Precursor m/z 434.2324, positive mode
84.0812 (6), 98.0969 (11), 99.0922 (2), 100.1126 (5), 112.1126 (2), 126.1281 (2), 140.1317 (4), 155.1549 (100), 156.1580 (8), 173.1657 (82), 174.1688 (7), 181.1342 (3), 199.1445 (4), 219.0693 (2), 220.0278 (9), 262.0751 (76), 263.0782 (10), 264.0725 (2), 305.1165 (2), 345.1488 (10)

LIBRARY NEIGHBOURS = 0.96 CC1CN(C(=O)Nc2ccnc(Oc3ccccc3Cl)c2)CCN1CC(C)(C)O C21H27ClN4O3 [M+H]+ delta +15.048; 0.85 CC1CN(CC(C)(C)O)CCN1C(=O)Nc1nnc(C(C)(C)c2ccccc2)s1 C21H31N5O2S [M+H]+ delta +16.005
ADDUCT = [M+H]+
FORMULA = C22H32ClN5O2
PRECURSOR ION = C22H33ClN5O2+
FRAGMENTS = 345.1488 C18H22ClN4O+; 262.0751 C13H13ClN3O+; 220.0278 C10H7ClN3O+; 173.1657 C9H21N2O+; 155.1549 C9H19N2+; 100.1126 C6H14N+; 98.0969 C6H12N+; 84.0812 C5H10N+
SMILES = CC(C)c1c(NC(=O)N2CCN(CC(C)(C)O)C(C)C2)cnn1-c1ccccc1Cl
INSTRUMENT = Bruker timsTOF Pro 2
COLLISION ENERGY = 40 eV
CCS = 206.0
